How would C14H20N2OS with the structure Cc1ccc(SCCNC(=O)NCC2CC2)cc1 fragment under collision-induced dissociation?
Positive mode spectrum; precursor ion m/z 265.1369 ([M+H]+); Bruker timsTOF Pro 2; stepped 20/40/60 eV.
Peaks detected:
peaks = [(265.137,22),(151.058,68),(149.043,3),(148.076,3),(123.027,100),(79.054,15),(77.038,11)]
